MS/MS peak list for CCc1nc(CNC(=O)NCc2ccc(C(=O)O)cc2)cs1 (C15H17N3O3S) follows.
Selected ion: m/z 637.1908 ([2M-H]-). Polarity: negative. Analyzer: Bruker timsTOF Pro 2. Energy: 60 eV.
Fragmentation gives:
mz: 149.0721 141.0491 140.0400 124.0214 107.0619
INTENSITY: 8 97 10 100 8
ion: [C8H9N2O-] [C6H9N2S-] - [C6H6NS-] -
Ion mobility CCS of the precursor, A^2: 257.9
